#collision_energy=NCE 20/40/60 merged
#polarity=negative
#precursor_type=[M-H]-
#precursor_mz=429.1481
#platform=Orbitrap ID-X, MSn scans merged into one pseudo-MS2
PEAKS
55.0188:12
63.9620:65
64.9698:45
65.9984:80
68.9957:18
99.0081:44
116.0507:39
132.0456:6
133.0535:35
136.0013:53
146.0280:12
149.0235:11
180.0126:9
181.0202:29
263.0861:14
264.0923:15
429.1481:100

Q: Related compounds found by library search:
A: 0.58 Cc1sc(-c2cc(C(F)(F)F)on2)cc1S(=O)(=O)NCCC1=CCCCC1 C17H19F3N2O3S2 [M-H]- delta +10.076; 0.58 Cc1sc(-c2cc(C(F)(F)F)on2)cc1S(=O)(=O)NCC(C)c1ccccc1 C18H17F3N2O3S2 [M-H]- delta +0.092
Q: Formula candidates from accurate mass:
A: C25H22F4O2 (-0.5 ppm), C24H27ClO5 (+1.6 ppm), C22H26N2O5S (-2.0 ppm), C13H25F6N4O3P (-3.4 ppm); 102 CHNOPSFCl formulas within 5 ppm
Q: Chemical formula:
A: C22H26N2O5S
Q: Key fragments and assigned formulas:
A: 116.0507 C8H6N-; 64.9698 HO2S-; 63.9620 O2S-
Q: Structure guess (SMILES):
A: N(C1CCCC1)S(=O)(=O)c1ccc2c(c1)CCN2C(=O)c1ccc(OC)cc1OC
